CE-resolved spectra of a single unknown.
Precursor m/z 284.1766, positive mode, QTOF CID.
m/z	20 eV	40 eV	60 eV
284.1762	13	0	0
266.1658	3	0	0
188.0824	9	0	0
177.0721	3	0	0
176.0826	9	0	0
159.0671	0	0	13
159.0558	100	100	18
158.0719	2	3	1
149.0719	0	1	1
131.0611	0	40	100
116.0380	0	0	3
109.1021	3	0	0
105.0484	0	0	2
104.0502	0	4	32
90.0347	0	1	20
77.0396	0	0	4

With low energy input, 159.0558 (C9H7N2O+) is the prominent product ion; with high energy input, 131.0611 (C8H7N2+) is.
1. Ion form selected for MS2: [M+H]+
2. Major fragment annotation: 159.0558 C9H7N2O+, 131.0611 C8H7N2+, 104.0502 C7H6N+, 90.0347 C6H4N+
3. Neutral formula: C17H21N3O
4. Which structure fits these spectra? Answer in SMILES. Cc1nc2c(C(=O)NCC3(C4CC4)CCC3)cccc2[nH]1
